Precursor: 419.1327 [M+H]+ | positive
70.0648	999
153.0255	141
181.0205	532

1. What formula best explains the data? C20H17F3N4O3
2. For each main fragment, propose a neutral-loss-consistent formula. 181.0205 C8H3F2N2O+, 153.0255 C7H3F2N2+, 70.0648 C4H8N+
3. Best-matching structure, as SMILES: COc1ccc(NC(=O)N2CCCC2c2nc(-c3ccc(F)cc3F)no2)cc1F
4. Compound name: 2-[3-(2,4-difluorophenyl)-1,2,4-oxadiazol-5-yl]-N-(3-fluoro-4-methoxyphenyl)pyrrolidine-1-carboxamide
5. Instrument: Orbitrap ID-X
6. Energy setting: NCE 60%
